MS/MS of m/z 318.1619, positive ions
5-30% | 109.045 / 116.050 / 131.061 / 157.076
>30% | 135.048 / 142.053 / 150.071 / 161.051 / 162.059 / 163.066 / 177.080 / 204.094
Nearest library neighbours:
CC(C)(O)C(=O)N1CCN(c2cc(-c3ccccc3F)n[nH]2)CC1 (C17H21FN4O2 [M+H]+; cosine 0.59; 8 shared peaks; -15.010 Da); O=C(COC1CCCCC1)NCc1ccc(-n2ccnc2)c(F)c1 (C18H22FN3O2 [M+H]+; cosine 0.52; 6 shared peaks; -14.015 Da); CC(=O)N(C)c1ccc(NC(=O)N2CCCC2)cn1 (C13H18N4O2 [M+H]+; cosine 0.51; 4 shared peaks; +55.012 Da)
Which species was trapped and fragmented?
[M+H]+
Which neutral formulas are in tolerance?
C19H24ClNO (-0.1 ppm), C11H26Cl2FN5 (-1.0 ppm), C17H20FN3O2 (+2.1 ppm); 29 CHNOPSFCl formulas within 10 ppm
Give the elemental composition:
C17H20FN3O2
What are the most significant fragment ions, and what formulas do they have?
204.094 C11H11FN3+; 163.066 C9H8FN2+; 162.059 C9H7FN2+; 161.051 C9H6FN2+; 150.071 C9H9FN+; 142.053 C9H6N2+; 135.048 C8H6FN+; 109.045 C7H6F+
Top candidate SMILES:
CC(OC1CCCC1)C(=O)Nc1ccc(-n2cccn2)c(F)c1
Instrument:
Bruker timsTOF Pro 2
Which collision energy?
60 eV
CCS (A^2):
183.5
